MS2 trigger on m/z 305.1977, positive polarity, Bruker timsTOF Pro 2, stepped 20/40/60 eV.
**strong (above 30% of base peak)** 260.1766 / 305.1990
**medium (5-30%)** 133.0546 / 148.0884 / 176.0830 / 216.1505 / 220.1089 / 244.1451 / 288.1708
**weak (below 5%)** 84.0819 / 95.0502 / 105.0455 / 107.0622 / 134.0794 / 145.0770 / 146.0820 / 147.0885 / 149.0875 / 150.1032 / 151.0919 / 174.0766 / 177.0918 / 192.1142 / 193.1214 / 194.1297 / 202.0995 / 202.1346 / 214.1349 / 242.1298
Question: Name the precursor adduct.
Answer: [M+H]+
Question: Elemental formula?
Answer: C16H24N4O2
Question: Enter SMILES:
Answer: Cc1nc(N2CCOCC2)ccc1NC(=O)C1(N)CCCC1
